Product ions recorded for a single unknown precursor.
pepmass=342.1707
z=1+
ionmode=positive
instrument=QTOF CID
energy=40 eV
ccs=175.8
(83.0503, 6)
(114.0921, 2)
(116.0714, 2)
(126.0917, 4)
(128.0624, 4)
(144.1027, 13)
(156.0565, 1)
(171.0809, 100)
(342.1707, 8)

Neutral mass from [M+H]+: 342.1707 - 1.0073 = 341.1634 Da.
Of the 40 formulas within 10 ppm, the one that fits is C20H23NO4 (+2.1 ppm, RDBE 10).
Taking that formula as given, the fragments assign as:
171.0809 C12H11O+, loss of C8H13NO3
144.1027 C7H14NO2+, loss of C13H10O2
128.0624 C10H8+, loss of C10H16NO4
126.0917 C7H12NO+, loss of C13H12O3
83.0503 C5H7O+, loss of C15H17NO3
Fragment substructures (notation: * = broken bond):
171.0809 *Cc1cccc2ccc(OC)cc12
144.1027 *N1CCOCC12CCOC2
128.0624 *c1ccc2cccc(*)c2c1
83.0503 *CC1(*)CCOC1
Pretty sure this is COc1ccc2cccc(CC(=O)N3CCOCC34CCOC4)c2c1 - formula checks out as C20H23NO4.
The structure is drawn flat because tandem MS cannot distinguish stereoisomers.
